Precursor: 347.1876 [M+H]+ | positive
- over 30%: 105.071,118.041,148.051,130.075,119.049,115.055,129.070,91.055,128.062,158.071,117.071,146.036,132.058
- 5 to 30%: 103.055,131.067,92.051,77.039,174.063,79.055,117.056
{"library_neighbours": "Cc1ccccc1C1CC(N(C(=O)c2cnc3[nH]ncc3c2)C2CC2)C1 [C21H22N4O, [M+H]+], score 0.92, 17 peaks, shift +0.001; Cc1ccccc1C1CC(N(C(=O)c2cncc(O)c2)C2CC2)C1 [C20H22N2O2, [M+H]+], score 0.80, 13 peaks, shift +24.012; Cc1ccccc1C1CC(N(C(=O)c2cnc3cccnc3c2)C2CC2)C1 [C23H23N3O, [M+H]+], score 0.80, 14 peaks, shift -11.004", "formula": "C21H22N4O", "diagnostic_ions": "91.055 = benzyl/tropylium", "smiles": "Cc1ccccc1C1CC(N(C(=O)c2cnc3cn[nH]c3c2)C2CC2)C1", "instrument": "Bruker timsTOF Pro 2", "collision_energy": "60 eV", "ccs": "189.5"}
